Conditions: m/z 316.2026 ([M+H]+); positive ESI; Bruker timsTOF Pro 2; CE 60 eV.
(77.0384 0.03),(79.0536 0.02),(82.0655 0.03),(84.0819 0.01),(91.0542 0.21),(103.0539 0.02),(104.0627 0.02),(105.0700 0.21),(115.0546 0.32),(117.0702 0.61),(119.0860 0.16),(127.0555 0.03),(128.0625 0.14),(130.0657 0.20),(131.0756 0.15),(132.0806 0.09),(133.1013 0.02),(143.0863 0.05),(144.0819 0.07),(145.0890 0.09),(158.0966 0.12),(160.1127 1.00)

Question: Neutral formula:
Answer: C18H25N3O2
Question: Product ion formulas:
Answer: 160.1127 C11H14N+; 117.0702 C9H9+; 115.0546 C9H7+; 105.0700 C8H9+; 91.0542 C7H7+
Question: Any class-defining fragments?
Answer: 91.0542 = benzyl/tropylium
Question: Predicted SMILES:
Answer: CC(C(=O)N1CCC(C(N)=O)CC1)N1CCc2ccccc2C1
Question: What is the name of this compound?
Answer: 1-[2-(1,2,3,4-tetrahydroisoquinolin-2-yl)propanoyl]piperidine-4-carboxamide
